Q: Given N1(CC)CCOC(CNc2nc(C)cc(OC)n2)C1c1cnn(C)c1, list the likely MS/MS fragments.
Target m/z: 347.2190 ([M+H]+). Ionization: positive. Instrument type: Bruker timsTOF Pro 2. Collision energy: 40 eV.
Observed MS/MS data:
72.0813: 3.0 <C4H10N+>
83.0245: 2.2
95.0608: 5.0 <C5H7N2+>
96.0445: 2.9
109.0764: 4.1 <C6H9N2+>
123.0558: 20.4 <C6H7N2O+>
125.0713: 9.6 <C6H9N2O+>
152.0823: 100.0 <C7H10N3O+>
196.1452: 3.0 <C10H18N3O+>
